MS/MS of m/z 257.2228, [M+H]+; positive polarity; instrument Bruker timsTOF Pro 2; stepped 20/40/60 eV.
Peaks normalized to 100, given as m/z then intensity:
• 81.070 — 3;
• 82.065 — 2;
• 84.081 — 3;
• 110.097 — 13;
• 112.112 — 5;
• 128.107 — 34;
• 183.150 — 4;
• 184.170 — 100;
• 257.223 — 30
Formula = C14H28N2O2
Smiles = CC(C)COC1CCN(C(C)C(=O)N(C)C)CC1
